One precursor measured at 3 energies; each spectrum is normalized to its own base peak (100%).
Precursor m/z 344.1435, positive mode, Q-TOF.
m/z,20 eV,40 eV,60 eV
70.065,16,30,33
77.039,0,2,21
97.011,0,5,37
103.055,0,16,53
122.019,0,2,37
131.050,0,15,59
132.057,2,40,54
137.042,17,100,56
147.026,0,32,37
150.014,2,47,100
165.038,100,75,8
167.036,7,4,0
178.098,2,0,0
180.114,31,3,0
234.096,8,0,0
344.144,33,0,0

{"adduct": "[M+H]+", "fragments": "180.114 C9H14N3O+, 165.038 C9H9OS+, 147.026 C9H7S+, 137.042 C8H9S+, 132.057 C7H6N3+, 122.019 C7H6S+, 97.011 C5H5S+, 70.065 C4H8N+", "formula": "C18H21N3O2S", "smiles": "Cc1ccc(C2CC2C(=O)N2CCCC2c2noc(C3CC3)n2)s1"}
